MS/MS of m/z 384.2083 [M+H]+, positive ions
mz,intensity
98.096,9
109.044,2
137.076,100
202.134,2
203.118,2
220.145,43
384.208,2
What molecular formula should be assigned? C22H26FN3O2. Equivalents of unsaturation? 11. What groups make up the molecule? amide; benzene ring; pyridine; piperidine; aryl fluoride. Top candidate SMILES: CC(C)(C(=O)N1CCC(CNC(=O)c2ccccn2)CC1)c1ccc(F)cc1. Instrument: Orbitrap ID-X. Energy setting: 30% (normalized).
